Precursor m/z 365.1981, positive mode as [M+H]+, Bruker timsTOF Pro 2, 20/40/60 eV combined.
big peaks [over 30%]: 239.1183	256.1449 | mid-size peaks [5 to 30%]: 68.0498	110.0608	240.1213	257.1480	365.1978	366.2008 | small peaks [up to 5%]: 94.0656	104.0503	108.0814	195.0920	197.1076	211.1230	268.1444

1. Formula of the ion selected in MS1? C21H25N4O2+
2. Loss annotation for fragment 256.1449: C6H7NO
3. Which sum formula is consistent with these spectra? C21H24N4O2
4. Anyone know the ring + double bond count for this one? 12
5. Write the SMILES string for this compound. Cc1noc(C)c1CNC(=O)c1nc(-c2ccccc2)n2c1CCCCC2
6. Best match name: N-[(3,5-dimethyl-1,2-oxazol-4-yl)methyl]-3-phenyl-5H,6H,7H,8H,9H-imidazo[1,5-a]azepine-1-carboxamide
